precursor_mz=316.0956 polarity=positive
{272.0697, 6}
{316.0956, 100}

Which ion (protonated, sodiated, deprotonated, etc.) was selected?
[M+H]+
Chemical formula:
C15H14ClN5O
Can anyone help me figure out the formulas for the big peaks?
272.0697 C13H11ClN5+
Compute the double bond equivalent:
11
Identify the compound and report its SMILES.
N#Cc1c(N)nc(N2CCOCC2)nc1-c1ccc(Cl)cc1
Which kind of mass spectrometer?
Orbitrap ID-X
CE:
NCE 20%
